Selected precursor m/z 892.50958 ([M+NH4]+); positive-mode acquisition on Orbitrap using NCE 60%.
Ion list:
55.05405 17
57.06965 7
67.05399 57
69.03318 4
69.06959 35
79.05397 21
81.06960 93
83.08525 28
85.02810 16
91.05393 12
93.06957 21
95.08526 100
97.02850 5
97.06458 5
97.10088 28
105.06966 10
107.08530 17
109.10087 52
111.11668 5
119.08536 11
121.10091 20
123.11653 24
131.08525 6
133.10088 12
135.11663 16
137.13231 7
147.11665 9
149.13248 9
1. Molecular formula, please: C40H74O20
2. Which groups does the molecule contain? carboxylic acid; alcohol; glycoside; long alkyl chain
3. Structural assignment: CC(CCCCCC(CCCCCCCCCCCC(CC(=O)O)OC1OC(CO)C(O)C(O)C1O)OC1OC(CO)C(O)C(O)C1O)OC1OC(CO)C(O)C(O)C1O
